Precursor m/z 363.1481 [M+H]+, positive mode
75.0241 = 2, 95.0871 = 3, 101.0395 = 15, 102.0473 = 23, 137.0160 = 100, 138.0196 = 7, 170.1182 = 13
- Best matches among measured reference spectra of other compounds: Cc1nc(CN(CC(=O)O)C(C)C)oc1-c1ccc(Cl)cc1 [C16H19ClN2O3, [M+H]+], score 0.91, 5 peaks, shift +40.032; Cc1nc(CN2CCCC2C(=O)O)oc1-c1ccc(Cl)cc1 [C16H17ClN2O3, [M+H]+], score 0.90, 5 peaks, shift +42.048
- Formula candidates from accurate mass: C18H28Cl2O3 (-2.0 ppm), C19H23ClN2O3 (+3.0 ppm), C11H28Cl2N6OS (-3.9 ppm), C18H20F2N4S (+8.7 ppm); 97 CHNOPSFCl formulas within 10 ppm
- Based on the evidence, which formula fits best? C19H23ClN2O3
- Which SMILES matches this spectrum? Cc1nc(CN2C(C)CCC(C(=O)O)C2C)oc1-c1ccc(Cl)cc1
- Which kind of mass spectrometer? Bruker timsTOF Pro 2
- Collision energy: 60 eV
- CCS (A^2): 191.1
